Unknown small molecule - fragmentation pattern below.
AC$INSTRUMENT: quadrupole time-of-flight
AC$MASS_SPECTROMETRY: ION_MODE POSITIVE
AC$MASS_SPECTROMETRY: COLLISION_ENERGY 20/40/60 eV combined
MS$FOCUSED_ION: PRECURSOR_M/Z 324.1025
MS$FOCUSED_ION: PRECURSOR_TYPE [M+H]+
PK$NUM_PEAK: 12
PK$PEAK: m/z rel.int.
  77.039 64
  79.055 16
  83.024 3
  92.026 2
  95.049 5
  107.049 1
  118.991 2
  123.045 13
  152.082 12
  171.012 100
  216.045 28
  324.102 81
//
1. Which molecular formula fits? C14H17N3O4S
2. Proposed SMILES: COc1ccccc1S(=O)(=O)N1CCC(c2nc(C)no2)C1
